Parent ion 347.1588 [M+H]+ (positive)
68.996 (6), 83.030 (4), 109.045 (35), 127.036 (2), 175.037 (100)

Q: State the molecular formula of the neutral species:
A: C16H21F3N2O3
Q: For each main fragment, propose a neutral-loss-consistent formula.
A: 175.037 C8H6F3O+
Q: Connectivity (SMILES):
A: CC(NC(=O)N(C)Cc1ccc(OC(F)(F)F)cc1)C1CCCO1
Q: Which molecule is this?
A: 1-methyl-3-[1-(oxolan-2-yl)ethyl]-1-{[4-(trifluoromethoxy)phenyl]methyl}urea
Q: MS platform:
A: Bruker timsTOF Pro 2
Q: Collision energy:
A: 60 eV
